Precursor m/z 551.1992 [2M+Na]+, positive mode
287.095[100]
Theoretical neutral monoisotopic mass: 264.1045
Molecular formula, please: C12H16N4OS
Instrument: Bruker timsTOF Pro 2
Which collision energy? 40 eV
Collision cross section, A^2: 230.0
